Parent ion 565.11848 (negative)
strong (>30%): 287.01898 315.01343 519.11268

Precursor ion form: [M+HCOO]-
Proposed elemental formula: C24H24O13
Looking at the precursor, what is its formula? C25H25O15-
What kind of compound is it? Phenylpropanoids and polyketides > Flavonoids > Flavonoid glycosides
Biosynthetic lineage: Shikimates and Phenylpropanoids; Flavonoids; Flavonols
Candidate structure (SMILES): COc1c(O)cc(-c2oc3cc(O)cc(O)c3c(=O)c2OC2OC(C)C(OC(C)=O)C(O)C2O)cc1O
Instrument: Orbitrap ID-X
Which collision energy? merged NCE 15/20/60
